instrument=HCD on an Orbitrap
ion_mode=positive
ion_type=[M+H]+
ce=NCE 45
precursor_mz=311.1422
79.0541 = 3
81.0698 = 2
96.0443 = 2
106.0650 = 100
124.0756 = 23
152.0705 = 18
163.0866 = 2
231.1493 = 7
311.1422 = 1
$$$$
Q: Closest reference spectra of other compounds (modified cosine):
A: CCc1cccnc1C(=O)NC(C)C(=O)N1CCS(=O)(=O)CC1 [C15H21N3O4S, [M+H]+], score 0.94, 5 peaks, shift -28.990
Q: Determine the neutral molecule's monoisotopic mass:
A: 310.1351
Q: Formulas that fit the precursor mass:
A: C15H22N2O3S (-0.6 ppm), C14H24ClFO4 (+0.7 ppm), C12H20F2N2O5 (+2.9 ppm), C17H23ClO3 (+4.4 ppm); 18 CHNOPSFCl formulas within 5 ppm
Q: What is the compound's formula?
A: C15H22N2O3S
Q: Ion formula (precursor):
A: C15H23N2O3S+
Q: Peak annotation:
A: 231.1493 C14H19N2O+, 124.0756 C7H10NO+, 106.0650 C7H8N+
Q: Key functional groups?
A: amide; sulfone; pyridine
Q: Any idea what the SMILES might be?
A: c1ccnc(C(=O)N2CCCC(S(C)(=O)=O)CC2)c1CC
